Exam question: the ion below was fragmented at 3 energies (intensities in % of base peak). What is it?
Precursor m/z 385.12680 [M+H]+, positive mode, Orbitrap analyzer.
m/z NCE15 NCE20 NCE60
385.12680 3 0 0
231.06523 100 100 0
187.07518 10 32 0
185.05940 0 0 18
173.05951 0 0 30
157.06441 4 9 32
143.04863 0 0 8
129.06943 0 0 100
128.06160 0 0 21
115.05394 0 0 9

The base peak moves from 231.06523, C13H11O4+, at the lowest energy to 129.06943, C10H9+, at the highest.
{"fragments": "231.06523 C13H11O4+, 187.07518 C12H11O2+, 185.05940 C12H9O2+, 173.05951 C11H9O2+, 157.06441 C11H9O+, 129.06943 C10H9+, 128.06160 C10H8+", "formula": "C21H20O7", "class": "Lignans, neolignans and related compounds / Lignan lactones", "np_class": "Shikimates and Phenylpropanoids > Lignans", "smiles": "COc1cc(C2c3cc4c(cc3CC3COC(=O)C32)OCO4)cc(OC)c1O", "name": "4'-Demethyldeoxypodophyllotoxin"}
